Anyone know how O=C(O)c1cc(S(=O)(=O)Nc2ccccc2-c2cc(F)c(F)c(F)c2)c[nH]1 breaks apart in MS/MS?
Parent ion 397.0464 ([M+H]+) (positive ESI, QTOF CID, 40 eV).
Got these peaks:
x=108.0093 y=2; x=155.9754 y=29; x=173.9861 y=8; x=204.0628 y=2; x=222.0501 y=4; x=223.0610 y=100; x=225.0638 y=2
Collision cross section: 178.0
